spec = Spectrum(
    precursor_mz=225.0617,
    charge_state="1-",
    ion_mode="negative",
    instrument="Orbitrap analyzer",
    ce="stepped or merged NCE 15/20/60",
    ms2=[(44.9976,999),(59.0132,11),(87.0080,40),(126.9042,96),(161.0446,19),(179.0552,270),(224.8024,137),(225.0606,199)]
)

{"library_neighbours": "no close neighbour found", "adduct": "[M+HCOO]-", "candidate_formulas": "C6H12O6 (+0.6 ppm), C7H16OS2 (-4.2 ppm)", "formula": "C6H12O6", "fragments": "179.0552 C6H11O6-", "neutral_losses": "CH2O2 (formic acid from the adduct) to 179.0552", "rdbe": "1", "smiles": "OC1C(O)C(O)C(O)C(O)C1O", "name": "inositol", "reported_from": "Glycine max, Pisum sativum and others"}
